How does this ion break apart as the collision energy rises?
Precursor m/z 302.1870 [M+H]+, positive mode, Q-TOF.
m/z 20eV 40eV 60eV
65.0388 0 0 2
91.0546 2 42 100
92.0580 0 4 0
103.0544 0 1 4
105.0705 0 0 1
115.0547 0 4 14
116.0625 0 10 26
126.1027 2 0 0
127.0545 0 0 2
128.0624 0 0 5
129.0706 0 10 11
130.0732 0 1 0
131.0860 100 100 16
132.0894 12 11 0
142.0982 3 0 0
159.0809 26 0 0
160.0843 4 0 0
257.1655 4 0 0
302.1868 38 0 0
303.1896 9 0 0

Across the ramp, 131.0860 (C10H11+) is the base peak at the low end and 91.0546 (C7H7+) at the high end.
- Key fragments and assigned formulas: 159.0809 C11H11O+, 131.0860 C10H11+, 129.0706 C10H9+, 116.0625 C9H8+, 115.0547 C9H7+, 91.0546 C7H7+
- What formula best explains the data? C17H23N3O2
- SMILES: Cc1ccccc1C1(C(=O)N2CCN(CC(N)=O)CC2)CC1
